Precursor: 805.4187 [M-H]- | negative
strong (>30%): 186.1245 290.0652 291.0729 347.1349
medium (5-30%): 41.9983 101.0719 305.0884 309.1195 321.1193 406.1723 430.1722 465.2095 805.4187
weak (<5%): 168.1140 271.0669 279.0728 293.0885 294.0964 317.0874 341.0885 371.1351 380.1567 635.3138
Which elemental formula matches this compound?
C42H56F2N8O6
What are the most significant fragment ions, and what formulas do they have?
186.1245 C8H16N3O2-; 101.0719 C4H9N2O-; 41.9983 CNO-
Identify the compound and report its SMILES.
CCC(NC(=O)C(C)NC)C(=O)N1CC(O)CC1Cc1c(-c2[nH]c3cc(F)ccc3c2CC2CC(O)CN2C(=O)C(CC)NC(=O)C(C)NC)[nH]c2cc(F)ccc12
What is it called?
Birinapant
MS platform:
Orbitrap ID-X, MSn scans merged into one pseudo-MS2
CE:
stepped or merged NCE 20/40/45/60
